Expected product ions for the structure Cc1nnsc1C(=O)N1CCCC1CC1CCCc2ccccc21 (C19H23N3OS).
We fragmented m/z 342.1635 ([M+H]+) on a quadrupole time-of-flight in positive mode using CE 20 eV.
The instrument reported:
{98.0604, 100.0}(C5H8NO+) {342.1638, 97.3}(C19H24N3OS+) {131.0858, 14.1}(C10H11+) {242.1540, 12.3}(C16H20NO+) {70.0658, 11.0}(C4H8N+) {214.1592, 5.3}(C15H20N+) {170.0636, 4.6} {142.0689, 2.9} {168.0480, 2.7}
Ion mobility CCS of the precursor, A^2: 177.1
